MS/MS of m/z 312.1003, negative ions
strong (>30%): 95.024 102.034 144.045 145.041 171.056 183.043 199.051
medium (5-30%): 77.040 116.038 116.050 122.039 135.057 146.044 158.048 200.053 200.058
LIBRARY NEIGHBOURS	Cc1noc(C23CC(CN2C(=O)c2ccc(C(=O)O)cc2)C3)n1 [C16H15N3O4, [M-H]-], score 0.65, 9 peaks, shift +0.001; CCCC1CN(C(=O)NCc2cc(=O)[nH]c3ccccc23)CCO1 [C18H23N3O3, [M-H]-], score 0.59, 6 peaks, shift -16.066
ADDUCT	[M-H]-
FORMULA	C16H15N3O4
PRECURSOR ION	C16H14N3O4-
SMILES	Cc1noc(C23CC(CN2C(=O)c2cccc(C(=O)O)c2)C3)n1
INSTRUMENT	Bruker timsTOF Pro 2
COLLISION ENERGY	60 eV
CCS	183.4
